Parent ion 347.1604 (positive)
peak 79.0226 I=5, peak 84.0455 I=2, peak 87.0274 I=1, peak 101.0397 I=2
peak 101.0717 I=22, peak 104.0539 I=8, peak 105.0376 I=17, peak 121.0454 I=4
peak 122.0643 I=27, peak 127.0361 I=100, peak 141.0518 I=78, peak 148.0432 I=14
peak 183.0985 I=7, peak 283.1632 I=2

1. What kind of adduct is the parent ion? [M+H]+
2. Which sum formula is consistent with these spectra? C16H24F2N2O2S
3. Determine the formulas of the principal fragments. 148.0432 C5H10NO2S+; 127.0361 C7H5F2+; 122.0643 C4H12NOS+; 105.0376 C4H9OS+; 101.0717 C4H9N2O+
4. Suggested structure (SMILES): CC(CS(C)=O)NC(=O)NC(c1ccc(F)cc1F)C(C)(C)C
5. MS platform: Bruker timsTOF Pro 2
6. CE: 40 eV
7. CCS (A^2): 178.4
